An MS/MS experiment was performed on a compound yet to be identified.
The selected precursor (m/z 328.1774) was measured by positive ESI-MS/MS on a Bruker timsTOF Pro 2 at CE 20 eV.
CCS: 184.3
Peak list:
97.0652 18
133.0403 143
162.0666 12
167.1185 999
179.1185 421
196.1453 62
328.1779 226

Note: [M+H]+ assumed; M = 328.1774 - 1.0073 = 327.1701 Da.
30 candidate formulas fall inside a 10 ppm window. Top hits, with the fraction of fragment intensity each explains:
C17H21N5O2 +1.8 ppm, 100%
C12H22ClN9 +4.4 ppm, 100%
C12H19F2N9 -9.2 ppm, 100%
On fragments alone C17H21N5O2 and C12H22ClN9 are a draw. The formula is C17H21N5O2 (+1.8 ppm, RDBE 10).
Observed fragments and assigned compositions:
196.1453 C10H18N3O+, loss of C7H4N2O
179.1185 C10H15N2O+, loss of C7H7N3O
167.1185 C9H15N2O+, loss of C8H7N3O
133.0403 C7H5N2O+, loss of C10H17N3O
Q: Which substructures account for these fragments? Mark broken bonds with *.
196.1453 *NCC1CCCOC1c1ccnn1C
179.1185 *CC1CCCOC1c1ccnn1C
167.1185 *C1CCCOC1c1ccnn1C
133.0403 *C(=O)c1cc(C#N)[nH]c1C
Thus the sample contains 5-cyano-2-methyl-N-{[(2R,3S)-2-(1-methyl-1H-pyrazol-5-yl)oxan-3-yl]methyl}-1H-pyrrole-3-carboxamide (C17H21N5O2), drawn as Cc1[nH]c(C#N)cc1C(=O)NCC1CCCOC1c1ccnn1C.
Note: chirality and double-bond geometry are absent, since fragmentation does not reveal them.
